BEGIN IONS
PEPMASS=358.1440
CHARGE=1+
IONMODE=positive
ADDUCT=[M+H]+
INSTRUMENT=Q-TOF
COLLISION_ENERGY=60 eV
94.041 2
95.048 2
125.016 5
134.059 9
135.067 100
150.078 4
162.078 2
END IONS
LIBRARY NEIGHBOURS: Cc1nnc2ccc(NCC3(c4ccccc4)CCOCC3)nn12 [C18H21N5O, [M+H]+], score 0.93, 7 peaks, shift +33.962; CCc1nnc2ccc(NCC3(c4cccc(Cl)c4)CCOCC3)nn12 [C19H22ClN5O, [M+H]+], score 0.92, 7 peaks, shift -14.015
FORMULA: C18H20ClN5O
PRECURSOR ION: C18H21ClN5O+
SMILES: Cc1nnc2ccc(NCC3(c4cccc(Cl)c4)CCOCC3)nn12
